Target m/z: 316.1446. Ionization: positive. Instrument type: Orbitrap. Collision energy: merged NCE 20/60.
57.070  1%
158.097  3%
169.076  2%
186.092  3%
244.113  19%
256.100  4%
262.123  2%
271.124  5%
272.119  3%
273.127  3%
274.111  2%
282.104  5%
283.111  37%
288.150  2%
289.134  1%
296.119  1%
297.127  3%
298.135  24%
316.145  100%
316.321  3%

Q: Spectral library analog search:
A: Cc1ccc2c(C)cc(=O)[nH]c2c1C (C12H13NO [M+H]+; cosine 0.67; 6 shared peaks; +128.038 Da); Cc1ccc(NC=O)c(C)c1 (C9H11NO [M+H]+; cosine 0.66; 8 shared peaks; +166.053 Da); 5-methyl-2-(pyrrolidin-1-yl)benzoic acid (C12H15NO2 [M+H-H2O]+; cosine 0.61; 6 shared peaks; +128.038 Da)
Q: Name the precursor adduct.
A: [M+H]+
Q: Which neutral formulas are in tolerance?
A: C20H17N3O (+0.5 ppm), C13H27Cl2NO3 (+1.7 ppm), C12H27ClNO4P (+2.2 ppm), C10H23F2N5S2 (+3.3 ppm); 19 CHNOPSFCl formulas within 5 ppm
Q: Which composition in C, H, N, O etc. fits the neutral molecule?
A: C20H17N3O
Q: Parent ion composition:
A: C20H18N3O+
Q: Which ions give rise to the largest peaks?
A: 298.135 C20H16N3+; 283.111 C19H13N3+; 282.104 C19H12N3+; 272.119 C18H14N3+
Q: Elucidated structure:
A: c12[nH]c(=O)c(-c3[nH]cnc3-c3ccccc3)cc1cc(C)cc2C
Q: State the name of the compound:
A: DIPQUO
